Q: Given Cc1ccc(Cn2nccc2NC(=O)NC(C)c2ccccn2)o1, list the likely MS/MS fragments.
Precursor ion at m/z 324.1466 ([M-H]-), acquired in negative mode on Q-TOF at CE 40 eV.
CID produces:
176.082:4[C9H10N3O-] 159.056:12[C9H7N2O-] 158.073:4[C9H8N3-] 135.056:5[C7H7N2O-] 118.041:4[C6H4N3-] 110.062:3 108.045:10 106.041:3[C5H4N3-] 92.025:5[C4H2N3-] 83.050:3[C5H7O-] 82.042:100[C3H4N3-] 67.031:3[C3H3N2-]
